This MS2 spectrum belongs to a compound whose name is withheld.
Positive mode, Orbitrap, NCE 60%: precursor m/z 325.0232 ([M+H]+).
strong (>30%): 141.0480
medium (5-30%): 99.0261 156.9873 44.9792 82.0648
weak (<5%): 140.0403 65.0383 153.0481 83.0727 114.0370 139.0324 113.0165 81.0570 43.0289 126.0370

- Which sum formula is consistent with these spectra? C14H13ClN2OS2
- Structure, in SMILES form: c1cc(Cl)ccc1SCC(=O)Nc1nc2c(s1)CCC2
